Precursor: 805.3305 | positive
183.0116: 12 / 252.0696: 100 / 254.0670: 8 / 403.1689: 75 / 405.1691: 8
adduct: [2M+H]+
formula: C21H26N2O4S
fragments: 403.1689 C21H27N2O4S+, 252.0696 C12H14NO3S+, 183.0116 C8H7O3S+
name: 2-methyl-N-(2-propoxyphenyl)-5-(pyrrolidine-1-sulfonyl)benzamide
smiles: CCCOc1ccccc1NC(=O)c1cc(S(=O)(=O)N2CCCC2)ccc1C
instrument: Bruker timsTOF Pro 2
collision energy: stepped 20/40/60 eV
ccs: 268.9
